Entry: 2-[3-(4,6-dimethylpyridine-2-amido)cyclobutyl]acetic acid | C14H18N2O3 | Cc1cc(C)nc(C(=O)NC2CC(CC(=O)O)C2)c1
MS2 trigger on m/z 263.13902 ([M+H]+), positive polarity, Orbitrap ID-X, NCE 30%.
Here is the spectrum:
BIG PEAKS: m/z 71.04911 124.07571 133.07606 152.07066
MID-SIZE PEAKS: m/z 113.05976 151.08668 245.12875 263.13904
SMALL PEAKS: m/z 67.05422 95.04918 106.06522
